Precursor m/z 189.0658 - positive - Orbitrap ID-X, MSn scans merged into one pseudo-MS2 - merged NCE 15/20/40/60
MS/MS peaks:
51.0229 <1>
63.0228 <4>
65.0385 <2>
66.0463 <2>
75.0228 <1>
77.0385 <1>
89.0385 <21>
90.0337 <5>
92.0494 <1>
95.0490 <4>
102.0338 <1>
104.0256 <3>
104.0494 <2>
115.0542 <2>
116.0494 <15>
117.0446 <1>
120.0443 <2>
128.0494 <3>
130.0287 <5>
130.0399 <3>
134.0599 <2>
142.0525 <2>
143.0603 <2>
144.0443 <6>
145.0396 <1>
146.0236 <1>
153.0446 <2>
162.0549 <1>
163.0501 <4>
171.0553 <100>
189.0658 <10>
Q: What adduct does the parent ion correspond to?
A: [M+H]+
Q: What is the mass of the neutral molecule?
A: 188.0586
Q: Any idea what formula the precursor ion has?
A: C10H9N2O2+
Q: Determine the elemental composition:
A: C10H8N2O2
Q: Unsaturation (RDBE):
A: 8
Q: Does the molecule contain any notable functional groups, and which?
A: carboxylic acid; benzene ring; pyrazole
Q: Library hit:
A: 2-(1H-pyrazol-1-yl)benzoic acid
Q: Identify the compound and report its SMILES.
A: O=C(O)c1ccccc1-n1cccn1
